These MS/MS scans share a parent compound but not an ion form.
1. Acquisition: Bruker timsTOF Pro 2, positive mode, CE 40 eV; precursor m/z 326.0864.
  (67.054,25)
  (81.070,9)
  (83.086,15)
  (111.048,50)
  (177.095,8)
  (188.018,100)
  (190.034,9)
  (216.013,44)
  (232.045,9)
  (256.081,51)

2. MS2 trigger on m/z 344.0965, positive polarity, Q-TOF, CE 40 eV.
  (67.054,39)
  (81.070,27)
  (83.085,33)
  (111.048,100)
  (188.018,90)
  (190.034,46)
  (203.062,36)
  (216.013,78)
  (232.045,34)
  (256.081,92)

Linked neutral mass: 343.0897 from 326.0864 as [M+H-H2O]+; 343.0892 from 344.0965 as [M+H]+
{"formula": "C15H18FNO5S", "fragments": "from the [M+H-H2O]+ precursor, 256.081 C12H15FNO2S+; 216.013 C8H7FNO3S+; 188.018 C7H7FNO2S+; 83.086 C6H11+; 67.054 C5H7+", "smiles": "C1CCCC1(CC(=O)Nc1cc(S(C)(=O)=O)ccc1F)C(=O)O"}
